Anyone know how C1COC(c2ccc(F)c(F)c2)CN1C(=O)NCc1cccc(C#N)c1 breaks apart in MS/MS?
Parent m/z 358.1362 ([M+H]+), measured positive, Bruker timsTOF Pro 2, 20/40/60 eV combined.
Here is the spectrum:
116.0500/13 [C8H6N+]|127.0359/15 [C7H5F2+]|154.0469/10 [C8H6F2N+]|155.0559/13 [C8H7F2N+]|156.0626/10 [C8H8F2N+]|182.0783/15 [C10H10F2N+]|200.0886/100 [C10H12F2NO+]|358.1371/18 [C19H18F2N3O2+]
Ion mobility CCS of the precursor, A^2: 188.1
